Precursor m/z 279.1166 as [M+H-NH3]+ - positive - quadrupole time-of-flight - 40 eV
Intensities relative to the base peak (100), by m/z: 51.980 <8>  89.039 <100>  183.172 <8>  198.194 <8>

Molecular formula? C14H21N3O2S
Ion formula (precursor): C14H19N2O2S+
Main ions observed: 89.039 C7H5+
Proposed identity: N-(2-amino-2-ethylbutyl)-4-(cyanomethyl)benzene-1-sulfonamide
Structure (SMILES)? CCC(N)(CC)CNS(=O)(=O)c1ccc(CC#N)cc1
